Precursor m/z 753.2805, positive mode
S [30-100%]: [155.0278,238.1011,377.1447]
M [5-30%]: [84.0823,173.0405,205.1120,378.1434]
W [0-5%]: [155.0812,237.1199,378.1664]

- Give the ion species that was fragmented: [2M+H]+
- Molecular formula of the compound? C18H21FN4O2S
- Proposed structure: CCNc1nc(C(=O)N2CCC(NC(=O)c3ccccc3F)CC2)cs1
- Which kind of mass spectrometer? Bruker timsTOF Pro 2
- Which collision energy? 60 eV
- Collision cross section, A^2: 269.0
